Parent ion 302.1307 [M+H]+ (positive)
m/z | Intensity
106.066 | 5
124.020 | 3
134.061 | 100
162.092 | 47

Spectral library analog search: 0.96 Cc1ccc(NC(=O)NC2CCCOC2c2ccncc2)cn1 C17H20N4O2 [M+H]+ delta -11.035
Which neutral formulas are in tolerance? C7H18F2N7O2P (+2.2 ppm), C16H16FN3O2 (+2.6 ppm), C12H22ClF2NO3 (-7.3 ppm), C12H25Cl2NO3 (+7.6 ppm), C9H13F2N9O (+7.7 ppm); 32 CHNOPSFCl formulas within 10 ppm
Empirical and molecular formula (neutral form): C16H16FN3O2
What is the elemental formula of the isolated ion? C16H17FN3O2+
Major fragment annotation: 162.092 C10H12NO+, 134.061 C8H8NO+, 106.066 C7H8N+
DBE: 10
Best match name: 3-fluoro-N-[(2R,3S)-2-(pyridin-4-yl)oxan-3-yl]pyridine-4-carboxamide
Structure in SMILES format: O=C(NC1CCCOC1c1ccncc1)c1ccncc1F
Which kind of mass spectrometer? Bruker timsTOF Pro 2
Collision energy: 40 eV
CCS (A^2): 170.6
